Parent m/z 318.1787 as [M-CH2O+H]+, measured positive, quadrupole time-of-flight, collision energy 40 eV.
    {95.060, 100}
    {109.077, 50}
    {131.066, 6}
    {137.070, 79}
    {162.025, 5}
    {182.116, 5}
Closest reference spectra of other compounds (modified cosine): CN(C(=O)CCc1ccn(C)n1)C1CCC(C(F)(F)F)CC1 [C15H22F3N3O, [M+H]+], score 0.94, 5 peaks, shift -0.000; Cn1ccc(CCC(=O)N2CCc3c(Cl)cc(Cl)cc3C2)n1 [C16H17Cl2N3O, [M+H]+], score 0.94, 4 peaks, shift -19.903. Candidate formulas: C19H23F2N3O (+3.1 ppm), C12H26N7O3P (-4.3 ppm), C13H25N5O6 (+4.3 ppm), C13H26ClN7O2 (-4.8 ppm), C12H28F2N3O4P (+9.9 ppm); 35 CHNOPSFCl formulas within 10 ppm. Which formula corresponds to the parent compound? C19H23F2N3O. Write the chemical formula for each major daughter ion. 109.077 C6H9N2+, 95.060 C5H7N2+. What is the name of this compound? 4-[(3,4-difluorophenyl)methyl]-1-(1,3,5-trimethyl-1H-pyrazole-4-carbonyl)piperidine. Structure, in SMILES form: Cc1nn(C)c(C)c1C(=O)N1CCC(Cc2ccc(F)c(F)c2)CC1.
